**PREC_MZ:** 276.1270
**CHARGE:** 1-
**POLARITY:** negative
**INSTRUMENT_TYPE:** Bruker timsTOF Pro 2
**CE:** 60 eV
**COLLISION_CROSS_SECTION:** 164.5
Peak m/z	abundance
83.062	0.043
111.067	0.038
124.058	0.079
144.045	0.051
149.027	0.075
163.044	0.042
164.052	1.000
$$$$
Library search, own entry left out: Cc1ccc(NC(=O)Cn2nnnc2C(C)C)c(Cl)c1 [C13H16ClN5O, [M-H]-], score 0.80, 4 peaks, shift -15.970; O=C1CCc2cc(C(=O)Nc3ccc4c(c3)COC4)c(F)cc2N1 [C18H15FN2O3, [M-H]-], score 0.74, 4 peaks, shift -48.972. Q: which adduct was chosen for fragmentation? [M-H]-. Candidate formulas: C15H20ClN3 (-1.1 ppm), C13H16FN5O (+1.4 ppm), C12H23NO4S (-1.8 ppm), C13H24FNS2 (+3.1 ppm), C12H21ClFN3O (-5.2 ppm); 14 CHNOPSFCl formulas within 10 ppm. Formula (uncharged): C13H16FN5O. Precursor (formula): C13H15FN5O-. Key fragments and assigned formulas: 164.052 C9H7FNO-; 144.045 C9H6NO-; 124.058 C7H7FN-; 111.067 C4H7N4-. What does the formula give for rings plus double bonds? 8. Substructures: amide, benzene ring, aryl fluoride. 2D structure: c1cc(C)c(F)cc1NC(=O)Cn1nnnc1CCC.
